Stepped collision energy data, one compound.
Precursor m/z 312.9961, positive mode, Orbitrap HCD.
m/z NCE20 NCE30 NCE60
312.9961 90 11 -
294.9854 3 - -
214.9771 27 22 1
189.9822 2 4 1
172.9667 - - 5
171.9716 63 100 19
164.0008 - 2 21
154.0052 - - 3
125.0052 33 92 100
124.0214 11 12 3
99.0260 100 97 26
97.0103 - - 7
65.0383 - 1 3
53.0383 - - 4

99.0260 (C5H7S+) dominates at low energy and 125.0052 (C6H5OS+) at high energy.
- What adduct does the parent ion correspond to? [M+H]+
- Exercise: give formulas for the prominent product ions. 214.9771 C8H5Cl2N2O+; 171.9716 C7H4Cl2N+; 125.0052 C6H5OS+; 124.0214 C6H6NS+; 99.0260 C5H7S+
- What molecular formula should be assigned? C13H10Cl2N2OS
- Identify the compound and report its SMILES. c1ccc(Cl)c(C=NNC(=O)c2sccc2C)c1Cl
